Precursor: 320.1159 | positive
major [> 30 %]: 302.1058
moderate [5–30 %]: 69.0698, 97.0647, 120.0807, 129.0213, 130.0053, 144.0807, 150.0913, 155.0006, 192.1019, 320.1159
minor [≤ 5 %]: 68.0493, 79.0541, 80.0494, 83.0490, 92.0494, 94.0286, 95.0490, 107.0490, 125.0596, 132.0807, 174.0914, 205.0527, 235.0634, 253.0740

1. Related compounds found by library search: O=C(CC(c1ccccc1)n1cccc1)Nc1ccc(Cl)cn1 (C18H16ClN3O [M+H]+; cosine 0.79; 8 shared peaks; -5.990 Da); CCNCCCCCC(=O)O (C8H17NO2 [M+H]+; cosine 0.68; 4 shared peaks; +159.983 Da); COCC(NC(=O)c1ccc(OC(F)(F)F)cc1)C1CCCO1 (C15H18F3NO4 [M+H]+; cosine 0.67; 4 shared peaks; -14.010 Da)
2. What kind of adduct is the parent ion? [M+H]+
3. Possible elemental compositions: C16H18ClN3O2 (-0.4 ppm), C7H20ClFN7O2P (-0.8 ppm), C13H22Cl2F3N (+1.5 ppm); 23 CHNOPSFCl formulas within 5 ppm
4. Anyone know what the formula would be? C16H18ClN3O2
5. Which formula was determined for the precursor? C16H19ClN3O2+
6. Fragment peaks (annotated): 302.1058 C16H17ClN3O+; 192.1019 C11H14NO2+; 155.0006 C6H4ClN2O+; 150.0913 C9H12NO+; 129.0213 C5H6ClN2+; 120.0807 C8H10N+; 97.0647 C6H9O+; 69.0698 C5H9+
7. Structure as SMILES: O=C(CC1(n2cccc2)CCOCC1)Nc1ccc(Cl)cn1
8. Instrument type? Orbitrap ID-X
9. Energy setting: stepped or merged NCE 15/20/60
